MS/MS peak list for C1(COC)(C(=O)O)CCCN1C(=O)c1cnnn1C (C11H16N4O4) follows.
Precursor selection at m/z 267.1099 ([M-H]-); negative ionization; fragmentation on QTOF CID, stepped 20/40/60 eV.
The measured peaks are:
191.094 999
108.047 129
82.067 109
267.111 107
82.042 88
163.090 58
80.052 40
137.072 38
Collision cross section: 156.8
